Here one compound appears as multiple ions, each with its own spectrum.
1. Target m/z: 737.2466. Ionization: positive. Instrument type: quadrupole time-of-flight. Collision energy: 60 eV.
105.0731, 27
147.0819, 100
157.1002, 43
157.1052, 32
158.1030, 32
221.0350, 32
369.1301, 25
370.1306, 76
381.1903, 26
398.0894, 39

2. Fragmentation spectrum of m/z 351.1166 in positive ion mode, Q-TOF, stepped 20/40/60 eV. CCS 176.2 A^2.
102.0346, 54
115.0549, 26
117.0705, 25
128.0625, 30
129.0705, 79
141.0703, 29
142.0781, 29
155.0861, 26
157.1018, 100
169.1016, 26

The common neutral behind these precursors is 368.1197 from 737.2466 as [2M+H]+, 368.1199 from 351.1166 as [M+H-H2O]+.
Elemental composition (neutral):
C20H20N2O3S
Fragmentation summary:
from the [2M+H]+ precursor, 157.1002 C12H13+, 147.0819 C10H11O+
Structure, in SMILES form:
N#Cc1cccc(S(=O)(=O)N2CCC3(CC2)OCCc2ccccc23)c1
Compound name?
3-({3,4-dihydrospiro[2-benzopyran-1,4'-piperidin]-1'-yl}sulfonyl)benzonitrile
